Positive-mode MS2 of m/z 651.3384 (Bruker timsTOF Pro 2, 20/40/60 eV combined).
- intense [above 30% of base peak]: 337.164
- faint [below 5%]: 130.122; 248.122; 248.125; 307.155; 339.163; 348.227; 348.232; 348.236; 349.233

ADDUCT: [2M+Na]+
NEUTRAL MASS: 314.1743
FORMULA: C17H22N4O2
FRAGMENTS: 337.164 C17H22N4NaO2+
SMILES: CC(C)c1nnc(CNC(=O)C2OCCc3ccccc32)n1C
